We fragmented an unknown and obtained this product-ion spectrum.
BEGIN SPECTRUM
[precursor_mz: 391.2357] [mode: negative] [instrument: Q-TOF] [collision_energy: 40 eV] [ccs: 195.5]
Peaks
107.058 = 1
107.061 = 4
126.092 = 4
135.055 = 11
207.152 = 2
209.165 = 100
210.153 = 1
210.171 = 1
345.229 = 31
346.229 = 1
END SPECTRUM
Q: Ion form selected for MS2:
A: [M+HCOO]-
Q: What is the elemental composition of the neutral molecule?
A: C19H30N4O2
Q: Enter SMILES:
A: C1(C(=O)NC2CCN(C(=O)Cc3c(C)n[nH]c3C)CC2)CCCCC1
